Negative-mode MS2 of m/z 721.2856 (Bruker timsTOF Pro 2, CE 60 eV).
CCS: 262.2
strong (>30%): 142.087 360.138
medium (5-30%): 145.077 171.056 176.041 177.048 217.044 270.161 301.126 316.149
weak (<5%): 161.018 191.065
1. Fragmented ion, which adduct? [2M-H]-
2. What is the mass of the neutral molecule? 361.1460
3. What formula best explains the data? C18H23N3O3S
4. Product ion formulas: 316.149 C17H22N3OS-; 217.044 C11H9N2OS-; 177.048 C9H9N2S-; 145.077 C9H9N2-; 142.087 C7H12NO2-
5. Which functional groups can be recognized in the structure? carboxylic acid; amide; thioether; benzene ring; imidazole
6. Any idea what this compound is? 1-(2-{2-[(methylsulfanyl)methyl]-1H-1,3-benzodiazol-1-yl}acetamido)cyclohexane-1-carboxylic acid
7. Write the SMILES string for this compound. CSCc1nc2ccccc2n1CC(=O)NC1(C(=O)O)CCCCC1
